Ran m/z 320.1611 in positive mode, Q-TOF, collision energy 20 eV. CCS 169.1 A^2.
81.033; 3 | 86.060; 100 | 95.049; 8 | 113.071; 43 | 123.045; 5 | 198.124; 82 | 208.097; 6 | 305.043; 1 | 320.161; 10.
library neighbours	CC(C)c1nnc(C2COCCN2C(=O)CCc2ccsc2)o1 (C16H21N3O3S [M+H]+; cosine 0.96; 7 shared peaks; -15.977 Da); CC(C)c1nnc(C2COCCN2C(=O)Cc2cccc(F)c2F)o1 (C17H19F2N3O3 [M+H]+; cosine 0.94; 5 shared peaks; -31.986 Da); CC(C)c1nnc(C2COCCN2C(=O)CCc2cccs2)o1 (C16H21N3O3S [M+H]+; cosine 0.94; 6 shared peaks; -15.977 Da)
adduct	[M+H]+
candidate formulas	C16H27ClFNS (+0.5 ppm), C16H21N3O4 (+1.9 ppm), C7H20F3N9S (+7.4 ppm), C16H22ClN5 (-8.0 ppm), C15H24F2NO2P (+8.0 ppm); 30 CHNOPSFCl formulas within 10 ppm
formula	C16H21N3O4
smiles	CC(C)c1nnc(C2COCCN2C(=O)CCc2ccoc2)o1
name	3-(furan-3-yl)-1-{3-[5-(propan-2-yl)-1,3,4-oxadiazol-2-yl]morpholin-4-yl}propan-1-one
